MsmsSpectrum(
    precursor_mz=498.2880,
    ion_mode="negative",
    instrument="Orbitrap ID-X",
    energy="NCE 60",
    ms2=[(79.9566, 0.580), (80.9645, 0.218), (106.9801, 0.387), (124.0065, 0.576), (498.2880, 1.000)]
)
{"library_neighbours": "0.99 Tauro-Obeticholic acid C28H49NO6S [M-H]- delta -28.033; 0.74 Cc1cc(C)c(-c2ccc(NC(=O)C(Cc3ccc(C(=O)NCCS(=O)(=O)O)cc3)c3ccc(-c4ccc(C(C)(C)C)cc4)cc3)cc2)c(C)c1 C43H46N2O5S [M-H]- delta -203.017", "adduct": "[M-H]-", "neutral_mass": "499.2968", "formula": "C26H45NO6S", "smiles": "N(CCS(=O)(=O)O)C(=O)CCC(C)C1CCC2C3C(O)CC4CC(O)CCC4(C)C3CCC12C", "main_family": "Hominidae"}
